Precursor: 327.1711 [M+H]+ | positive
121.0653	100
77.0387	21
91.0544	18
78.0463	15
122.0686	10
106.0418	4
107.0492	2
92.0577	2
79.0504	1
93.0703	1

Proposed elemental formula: C19H22N2O3. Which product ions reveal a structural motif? 121.0653 = methoxybenzyl; 91.0544 = benzyl/tropylium; 77.0387 = phenyl. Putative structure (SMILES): COc1ccc(CN(C)C(=O)NCC2Cc3ccccc3O2)cc1. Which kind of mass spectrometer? Bruker timsTOF Pro 2. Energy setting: 60 eV. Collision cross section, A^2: 175.5.
